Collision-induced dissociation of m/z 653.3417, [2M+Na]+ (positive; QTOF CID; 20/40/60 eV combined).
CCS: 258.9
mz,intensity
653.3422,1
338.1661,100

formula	C15H23F2N3O2
